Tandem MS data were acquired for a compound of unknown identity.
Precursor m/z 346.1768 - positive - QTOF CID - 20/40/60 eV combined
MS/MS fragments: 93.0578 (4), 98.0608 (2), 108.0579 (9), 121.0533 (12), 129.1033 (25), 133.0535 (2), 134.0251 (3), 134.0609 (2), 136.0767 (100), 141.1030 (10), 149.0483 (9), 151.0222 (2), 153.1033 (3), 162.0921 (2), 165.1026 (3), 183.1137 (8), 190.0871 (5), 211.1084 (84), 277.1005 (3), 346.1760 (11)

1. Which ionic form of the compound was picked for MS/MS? [M+H]+
2. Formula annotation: C18H23N3O4
3. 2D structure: COc1ccc(N2CC(C(=O)N(C)C3CCN(C)C3=O)CC2=O)cc1
